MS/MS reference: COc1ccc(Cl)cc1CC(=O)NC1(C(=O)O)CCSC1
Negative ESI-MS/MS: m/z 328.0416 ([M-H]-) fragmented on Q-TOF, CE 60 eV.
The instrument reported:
Intense (above 30% of base peak): 102.039 [C4H8NS-], 140.004 | Moderate (5-30%): 165.984 [C8H3ClO2-] | Faint (below 5%): 164.999
